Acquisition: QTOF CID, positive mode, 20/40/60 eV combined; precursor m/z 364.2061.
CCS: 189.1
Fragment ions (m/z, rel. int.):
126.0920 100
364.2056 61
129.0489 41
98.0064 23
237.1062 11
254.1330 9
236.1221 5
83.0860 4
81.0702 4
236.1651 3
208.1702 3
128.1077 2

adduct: [M+H]+
formula: C19H29N3O2S
smiles: CN(Cc1cscn1)C(=O)C1CCC(NC(=O)CC2CCCC2)CC1
